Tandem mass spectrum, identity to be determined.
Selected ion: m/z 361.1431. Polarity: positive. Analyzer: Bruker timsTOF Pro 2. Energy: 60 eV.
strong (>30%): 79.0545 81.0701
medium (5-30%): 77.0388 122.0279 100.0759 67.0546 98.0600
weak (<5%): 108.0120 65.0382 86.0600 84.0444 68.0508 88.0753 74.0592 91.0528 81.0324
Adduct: [M+H]+
Neutral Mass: 360.1355
Precursor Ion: C15H25N2O6S+
Formula: C15H24N2O6S
Smiles: CS(=O)(=O)N(CC(=O)O)CC1CN(C(=O)C2CC2C2CC2)CCO1
